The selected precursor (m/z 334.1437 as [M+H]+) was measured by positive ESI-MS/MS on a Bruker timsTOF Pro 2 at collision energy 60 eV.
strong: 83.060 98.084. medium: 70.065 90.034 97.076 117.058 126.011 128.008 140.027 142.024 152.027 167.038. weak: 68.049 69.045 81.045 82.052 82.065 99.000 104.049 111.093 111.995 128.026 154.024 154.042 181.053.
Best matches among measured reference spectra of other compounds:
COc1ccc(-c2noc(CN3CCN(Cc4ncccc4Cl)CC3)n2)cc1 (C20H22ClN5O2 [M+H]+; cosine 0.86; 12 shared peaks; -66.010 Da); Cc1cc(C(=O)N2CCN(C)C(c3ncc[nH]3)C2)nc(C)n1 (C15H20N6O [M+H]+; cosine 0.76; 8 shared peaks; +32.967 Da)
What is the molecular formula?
C16H20ClN5O
Q: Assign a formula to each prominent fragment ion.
126.011 C6H5ClN+; 98.084 C5H10N2+; 83.060 C4H7N2+
Canonical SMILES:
C1CN(Cc2ccc(Cl)cn2)CCN1Cc1noc(C2CC2)n1
